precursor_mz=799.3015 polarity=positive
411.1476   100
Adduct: [2M+Na]+
What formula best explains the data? C19H24N4O3S
Instrument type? Bruker timsTOF Pro 2
CE: 40 eV
CCS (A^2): 277.3
